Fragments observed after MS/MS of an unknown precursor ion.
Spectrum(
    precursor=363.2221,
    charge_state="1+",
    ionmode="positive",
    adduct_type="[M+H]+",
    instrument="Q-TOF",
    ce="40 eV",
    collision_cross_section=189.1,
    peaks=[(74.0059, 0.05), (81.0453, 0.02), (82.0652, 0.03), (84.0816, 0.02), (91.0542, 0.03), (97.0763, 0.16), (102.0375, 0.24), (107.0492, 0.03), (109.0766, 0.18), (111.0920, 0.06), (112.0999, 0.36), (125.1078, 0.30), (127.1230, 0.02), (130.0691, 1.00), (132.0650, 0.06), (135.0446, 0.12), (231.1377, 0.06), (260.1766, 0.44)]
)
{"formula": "C19H30N4OS", "smiles": "O=C(CN1CCN(CCN2CCSCC2)CC1)NCc1ccccc1"}
